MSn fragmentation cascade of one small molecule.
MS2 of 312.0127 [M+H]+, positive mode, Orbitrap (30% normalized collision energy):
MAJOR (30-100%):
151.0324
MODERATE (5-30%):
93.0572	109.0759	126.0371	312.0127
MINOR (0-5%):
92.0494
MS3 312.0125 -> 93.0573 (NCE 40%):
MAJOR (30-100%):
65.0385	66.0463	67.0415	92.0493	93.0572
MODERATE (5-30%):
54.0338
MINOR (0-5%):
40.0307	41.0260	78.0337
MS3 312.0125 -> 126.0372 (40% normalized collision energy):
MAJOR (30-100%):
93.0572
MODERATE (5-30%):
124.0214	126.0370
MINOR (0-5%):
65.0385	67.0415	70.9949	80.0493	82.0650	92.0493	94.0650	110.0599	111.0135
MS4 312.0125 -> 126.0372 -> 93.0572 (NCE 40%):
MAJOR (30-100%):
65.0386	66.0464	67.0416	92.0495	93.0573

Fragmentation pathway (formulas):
C13H12Cl2N3S+ -(C7H5Cl2N2S)-> C6H7N+
Question: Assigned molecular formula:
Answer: C13H11Cl2N3S
Question: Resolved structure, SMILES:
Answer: SC(=NCc1cccnc1)Nc1ccc(Cl)c(Cl)c1
